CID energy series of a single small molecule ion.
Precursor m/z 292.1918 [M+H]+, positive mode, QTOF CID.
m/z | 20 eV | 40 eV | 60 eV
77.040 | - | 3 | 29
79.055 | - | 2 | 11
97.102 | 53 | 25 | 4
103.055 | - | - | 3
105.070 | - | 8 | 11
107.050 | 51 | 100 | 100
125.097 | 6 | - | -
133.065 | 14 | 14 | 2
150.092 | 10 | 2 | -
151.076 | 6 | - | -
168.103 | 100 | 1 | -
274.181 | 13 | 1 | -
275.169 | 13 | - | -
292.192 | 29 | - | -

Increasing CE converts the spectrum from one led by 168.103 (C9H14NO2+) to one led by 107.050 (C7H7O+).
So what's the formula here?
C17H25NO3
Q: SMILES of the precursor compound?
O=C(NC(CO)Cc1ccc(O)cc1)C1CCCCCC1
